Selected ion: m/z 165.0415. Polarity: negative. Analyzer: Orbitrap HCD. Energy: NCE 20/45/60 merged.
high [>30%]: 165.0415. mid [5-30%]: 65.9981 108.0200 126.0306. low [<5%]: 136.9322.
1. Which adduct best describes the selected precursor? [M-H]-
2. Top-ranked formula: C6H6N4O2
3. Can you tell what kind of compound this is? Purines and purine derivatives
4. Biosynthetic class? Alkaloids > Pseudoalkaloids
5. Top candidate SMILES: Cn1c(=O)[nH]c2nc[nH]c2c1=O
6. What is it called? 1-methylxanthine
7. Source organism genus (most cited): Camellia
